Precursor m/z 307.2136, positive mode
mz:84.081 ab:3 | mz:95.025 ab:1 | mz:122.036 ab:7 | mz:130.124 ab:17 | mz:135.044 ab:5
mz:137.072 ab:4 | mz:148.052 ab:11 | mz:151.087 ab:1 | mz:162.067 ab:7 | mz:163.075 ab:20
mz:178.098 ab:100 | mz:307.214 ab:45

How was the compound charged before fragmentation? [M+H]+
Formula: C16H26N4O2
What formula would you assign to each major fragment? 178.098 C9H12N3O+, 162.067 C8H8N3O+, 148.052 C7H6N3O+, 130.124 C7H16NO+, 122.036 C5H4N3O+
RDB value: 6
Substructures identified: urea, pyrrolidine, pyrimidine
Please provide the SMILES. CCOCC1CCN(C(=O)Nc2cnc(C(C)(C)C)nc2)C1
Which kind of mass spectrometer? Bruker timsTOF Pro 2
Energy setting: stepped 20/40/60 eV
Collision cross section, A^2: 185.5
